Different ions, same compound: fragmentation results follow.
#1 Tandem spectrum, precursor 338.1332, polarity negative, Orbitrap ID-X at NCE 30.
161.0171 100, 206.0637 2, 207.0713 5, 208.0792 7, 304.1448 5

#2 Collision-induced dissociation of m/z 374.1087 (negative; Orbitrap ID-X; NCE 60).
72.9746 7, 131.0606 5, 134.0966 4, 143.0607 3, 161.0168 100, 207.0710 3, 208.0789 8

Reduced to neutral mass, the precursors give 339.1405 from 338.1332 as [M-H]-; 339.1393 from 374.1087 as [M+Cl]-.
Formula: C19H21N3OS
Fragments: from the [M-H]- precursor, 208.0792 C11H14NOS-, 207.0713 C11H13NOS-, 161.0171 C8H5N2S-
Smiles: C(=O)(CSCc1nc2ccccc2[nH]1)Nc1c(C)cc(C)cc1C
Name: 2-[(1H-benzimidazol-2-ylmethyl)sulfanyl]-N-mesitylacetamide
